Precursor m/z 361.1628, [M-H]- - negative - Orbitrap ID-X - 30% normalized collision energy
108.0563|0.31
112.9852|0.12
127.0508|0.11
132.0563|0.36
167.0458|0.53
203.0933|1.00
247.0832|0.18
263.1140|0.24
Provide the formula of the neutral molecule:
C16H22N6O4
Main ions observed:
203.0933 C10H11N4O-; 167.0458 C7H7N2O3-; 132.0563 C7H6N3-
Proposed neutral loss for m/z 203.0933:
C6H10N2O3
Chemical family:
Carboxylic acids and derivatives / Amino acids, peptides, and analogues
What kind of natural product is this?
Amino acids and Peptides / Small peptides / Tripeptides
Q: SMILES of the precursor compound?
NC(=O)C1CCCN1C(=O)C(Cc1cnc[nH]1)NC(=O)C1CCC(=O)N1
What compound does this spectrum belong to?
protirelin
Which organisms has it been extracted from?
Homo sapiens
